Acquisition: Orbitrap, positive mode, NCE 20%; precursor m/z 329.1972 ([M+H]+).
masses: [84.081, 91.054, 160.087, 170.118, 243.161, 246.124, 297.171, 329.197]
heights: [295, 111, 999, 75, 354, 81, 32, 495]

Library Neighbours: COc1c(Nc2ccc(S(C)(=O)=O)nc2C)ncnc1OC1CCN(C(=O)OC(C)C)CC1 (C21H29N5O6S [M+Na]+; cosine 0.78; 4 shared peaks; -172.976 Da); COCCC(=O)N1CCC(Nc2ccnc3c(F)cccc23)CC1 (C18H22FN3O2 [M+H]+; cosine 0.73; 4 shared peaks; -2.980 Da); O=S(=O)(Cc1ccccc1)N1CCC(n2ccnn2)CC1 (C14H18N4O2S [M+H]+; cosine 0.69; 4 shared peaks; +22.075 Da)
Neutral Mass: 328.1899
Formula: C18H24N4O2
Precursor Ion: C18H25N4O2+
Fragments: 243.161 C14H19N4+, 170.118 C9H16NO2+, 160.087 C9H10N3+, 91.054 C7H7+, 84.081 C5H10N+
Smiles: c1cccc(Cn2cnnc2C2CCCCN2C(=O)CCOC)c1
Name: 1-[2-(4-BENZYL-4H-1,2,4-TRIAZOL-3-YL)PIPERIDIN-1-YL]-3-METHOXYPROPAN-1-ONE
